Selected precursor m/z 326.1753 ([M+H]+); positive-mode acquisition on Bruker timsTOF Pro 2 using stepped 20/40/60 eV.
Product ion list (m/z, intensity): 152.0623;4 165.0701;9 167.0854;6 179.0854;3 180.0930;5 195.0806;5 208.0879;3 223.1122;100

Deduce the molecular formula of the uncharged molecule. C20H23NO3
Translate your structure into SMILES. CC(C)(O)C(=O)NCc1ccc(-c2ccc3c(c2)CC(C)O3)cc1
